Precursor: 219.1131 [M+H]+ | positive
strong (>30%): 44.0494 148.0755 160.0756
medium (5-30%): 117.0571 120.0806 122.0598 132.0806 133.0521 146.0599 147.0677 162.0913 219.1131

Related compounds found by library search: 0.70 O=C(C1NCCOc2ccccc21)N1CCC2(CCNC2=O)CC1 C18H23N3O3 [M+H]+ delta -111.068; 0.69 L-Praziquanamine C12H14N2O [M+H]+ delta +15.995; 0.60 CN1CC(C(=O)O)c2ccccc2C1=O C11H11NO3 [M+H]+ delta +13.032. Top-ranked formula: C12H14N2O2. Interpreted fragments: 162.0913 C10H12NO+, 160.0756 C10H10NO+, 148.0755 C9H10NO+, 146.0599 C9H8NO+, 44.0494 C2H6N+. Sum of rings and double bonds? 7. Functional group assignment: pyridine, piperidine. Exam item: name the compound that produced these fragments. N-Formylcytisine. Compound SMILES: O=CN1CC2CC(C1)c1cccc(=O)n1C2. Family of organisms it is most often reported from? Fabaceae. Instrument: Orbitrap ID-X. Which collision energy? NCE 60%.
